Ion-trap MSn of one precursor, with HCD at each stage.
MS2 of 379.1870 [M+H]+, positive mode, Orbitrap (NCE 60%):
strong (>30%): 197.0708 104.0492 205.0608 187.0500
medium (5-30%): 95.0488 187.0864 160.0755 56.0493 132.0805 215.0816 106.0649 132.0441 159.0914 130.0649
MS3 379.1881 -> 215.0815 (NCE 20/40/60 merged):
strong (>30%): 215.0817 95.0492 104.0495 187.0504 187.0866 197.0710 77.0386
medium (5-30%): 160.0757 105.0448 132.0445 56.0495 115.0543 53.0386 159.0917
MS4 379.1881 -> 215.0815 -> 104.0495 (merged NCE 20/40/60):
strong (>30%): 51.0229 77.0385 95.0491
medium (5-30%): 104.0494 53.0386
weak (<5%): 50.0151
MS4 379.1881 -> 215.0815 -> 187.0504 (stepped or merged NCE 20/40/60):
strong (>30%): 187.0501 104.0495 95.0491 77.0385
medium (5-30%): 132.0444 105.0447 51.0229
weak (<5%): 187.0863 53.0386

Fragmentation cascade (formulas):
C20H23N6O2+ -(C8H12N4)-> C12H11N2O2+ -(C2H4)-> C10H7N2O2+
Formula: C20H22N6O2
Smiles: CCOc1cn(-c2ccccc2)nc1C(=O)N1CCN(c2ncccn2)CC1
